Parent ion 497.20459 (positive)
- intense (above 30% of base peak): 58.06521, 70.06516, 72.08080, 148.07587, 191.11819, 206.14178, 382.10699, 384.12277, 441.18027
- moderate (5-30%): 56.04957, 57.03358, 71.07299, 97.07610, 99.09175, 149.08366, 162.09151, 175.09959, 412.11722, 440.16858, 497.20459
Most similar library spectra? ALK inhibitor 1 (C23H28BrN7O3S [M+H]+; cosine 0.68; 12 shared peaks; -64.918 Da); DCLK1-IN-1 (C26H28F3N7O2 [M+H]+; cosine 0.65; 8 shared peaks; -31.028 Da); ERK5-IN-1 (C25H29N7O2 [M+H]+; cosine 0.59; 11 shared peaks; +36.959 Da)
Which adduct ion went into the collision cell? [M+H]+
What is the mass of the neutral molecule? 496.1990
Q: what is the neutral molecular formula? C25H29ClN6O3
Assign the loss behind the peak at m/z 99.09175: C20H19ClN4O3
Degrees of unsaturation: 14
2D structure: CCC(=O)Nc1cccc(Oc2nc(Nc3ccc(N4CCN(C)CC4)cc3OC)ncc2Cl)c1
Instrument: Orbitrap ID-X
Collision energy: NCE 45
